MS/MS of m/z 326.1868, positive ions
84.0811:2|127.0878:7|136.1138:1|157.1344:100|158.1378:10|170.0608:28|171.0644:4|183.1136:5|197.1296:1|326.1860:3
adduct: [M+H]+
candidate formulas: C19H23N3O2 (+1.5 ppm), C16H24FN3O3 (-2.0 ppm), C9H21F2N9O2 (+2.8 ppm), C18H28ClNO2 (-4.1 ppm); 27 CHNOPSFCl formulas within 10 ppm
formula: C19H23N3O2
fragments: 183.1136 C9H15N2O2+; 170.0608 C11H8NO+; 157.1344 C8H17N2O+; 127.0878 C6H11N2O+
smiles: CCC(=O)NC1CCN(C(=O)c2ccc(-c3ccccc3)[nH]2)CC1
instrument: Bruker timsTOF Pro 2
collision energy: 20 eV
ccs: 182.8
